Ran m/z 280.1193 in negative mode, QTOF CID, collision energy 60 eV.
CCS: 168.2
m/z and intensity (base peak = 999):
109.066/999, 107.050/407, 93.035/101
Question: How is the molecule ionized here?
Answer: [M-H]-
Question: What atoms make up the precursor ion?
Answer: C14H18NO5-
Question: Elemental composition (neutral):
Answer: C14H19NO5
Question: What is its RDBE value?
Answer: 6
Question: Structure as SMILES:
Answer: N1(C(=O)c2oc(CC)cc2C)CCOC(CC(=O)O)C1
Question: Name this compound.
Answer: 2-[4-(5-ethyl-3-methylfuran-2-carbonyl)morpholin-2-yl]acetic acid
